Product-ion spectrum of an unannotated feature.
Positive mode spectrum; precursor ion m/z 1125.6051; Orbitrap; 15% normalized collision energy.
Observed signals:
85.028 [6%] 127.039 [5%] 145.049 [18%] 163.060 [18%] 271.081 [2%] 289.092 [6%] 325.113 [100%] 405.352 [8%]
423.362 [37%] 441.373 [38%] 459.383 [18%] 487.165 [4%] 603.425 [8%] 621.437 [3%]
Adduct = [M+H]+
Fragments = 603.425 C36H59O7+; 163.060 C6H11O5+; 145.049 C6H9O4+; 127.039 C6H7O3+; 85.028 C4H5O2+
Formula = C54H92O24
Rdbe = 9
Np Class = Terpenoids; Triterpenoids
Groups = alcohol, glycoside, steroid-type tetracycle
Smiles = OCC1OC(OC2C(OC(CCC(C)C3CCC4(C)C5CC=C6C(CCC(OC7OC(CO)C(O)C(O)C7O)C6(C)C)C5(C)C(O)CC34C)C(C)(C)O)OC(COC3OC(CO)C(O)C(O)C3O)C(O)C2O)C(O)C(O)C1O
Name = Siamenoside I
